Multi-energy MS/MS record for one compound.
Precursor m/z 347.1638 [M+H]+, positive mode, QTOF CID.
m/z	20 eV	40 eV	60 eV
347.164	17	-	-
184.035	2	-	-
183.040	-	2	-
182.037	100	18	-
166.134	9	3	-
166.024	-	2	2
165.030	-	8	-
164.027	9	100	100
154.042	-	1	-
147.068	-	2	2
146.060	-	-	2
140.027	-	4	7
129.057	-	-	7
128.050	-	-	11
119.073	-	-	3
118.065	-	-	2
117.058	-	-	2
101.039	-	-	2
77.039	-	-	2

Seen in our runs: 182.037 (C9H9ClNO+) tops the low-energy scan, 164.027 (C9H7ClN+) tops the high-energy scan.
What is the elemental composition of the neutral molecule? C18H23ClN4O. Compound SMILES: CCNc1ccc(Cl)cc1C(=O)N1CCC(c2ccnn2C)CC1. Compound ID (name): 4-chloro-N-ethyl-2-[4-(1-methyl-1H-pyrazol-5-yl)piperidine-1-carbonyl]aniline.
